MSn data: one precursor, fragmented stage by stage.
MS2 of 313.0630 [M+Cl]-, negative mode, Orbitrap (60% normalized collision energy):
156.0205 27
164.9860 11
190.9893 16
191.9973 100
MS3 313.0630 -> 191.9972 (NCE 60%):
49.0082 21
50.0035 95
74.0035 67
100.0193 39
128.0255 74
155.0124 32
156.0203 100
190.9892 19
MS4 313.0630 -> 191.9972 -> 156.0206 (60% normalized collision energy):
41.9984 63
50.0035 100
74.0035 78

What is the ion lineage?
C13H15Cl2N4O- -(C5H12ClN)-> C8H3ClN3O- -(ClH)-> C8H2N3O-
1. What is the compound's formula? C13H15ClN4O
2. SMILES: CN(CC1CC1)C(=O)Nc1ccc(Cl)c2cn[nH]c12
